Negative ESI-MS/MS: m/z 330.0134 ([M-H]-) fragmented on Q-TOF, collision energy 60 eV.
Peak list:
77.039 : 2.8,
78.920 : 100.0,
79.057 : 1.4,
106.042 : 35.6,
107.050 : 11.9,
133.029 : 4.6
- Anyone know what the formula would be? C16H14BrNO2
- Do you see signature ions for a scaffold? 78.920 = bromide
- Tentative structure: O=C(Cc1cccc(O)c1)N1CCc2cc(Br)ccc21
